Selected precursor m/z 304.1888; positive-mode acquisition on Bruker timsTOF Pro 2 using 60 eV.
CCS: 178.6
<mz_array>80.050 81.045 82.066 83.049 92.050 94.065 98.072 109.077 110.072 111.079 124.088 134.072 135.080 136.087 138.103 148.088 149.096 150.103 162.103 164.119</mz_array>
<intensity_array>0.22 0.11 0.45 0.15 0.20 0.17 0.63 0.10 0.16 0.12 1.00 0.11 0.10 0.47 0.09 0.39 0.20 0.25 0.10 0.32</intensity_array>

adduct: [M+H]+
formula: C14H21N7O
smiles: CCc1nc(C2CCN(C(=O)c3cnnn3CC)CC2)n[nH]1
